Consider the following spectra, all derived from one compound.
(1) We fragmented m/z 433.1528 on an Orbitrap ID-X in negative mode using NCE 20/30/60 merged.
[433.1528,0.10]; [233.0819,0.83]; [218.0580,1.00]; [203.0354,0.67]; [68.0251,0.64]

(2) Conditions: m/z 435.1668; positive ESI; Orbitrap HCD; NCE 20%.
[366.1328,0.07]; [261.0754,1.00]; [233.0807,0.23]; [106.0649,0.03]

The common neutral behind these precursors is 434.1601 from 433.1528 as [M-H]-, 434.1595 from 435.1668 as [M+H]+.
Q: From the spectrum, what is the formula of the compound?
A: C23H22N4O5
Q: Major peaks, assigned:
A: from the [M-H]- precursor, 233.0819 C13H13O4-, 203.0354 C11H7O4-, 68.0251 C2H2N3-
Q: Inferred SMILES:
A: COc1cc(OC)c2c(C)c(CC(=O)Nc3ccc(Cn4cncn4)cc3)c(=O)oc2c1
Q: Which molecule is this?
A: 2-(5,7-dimethoxy-4-methyl-2-oxo-2H-chromen-3-yl)-N-[4-(1H-1,2,4-triazol-1-ylmethyl)phenyl]acetamide
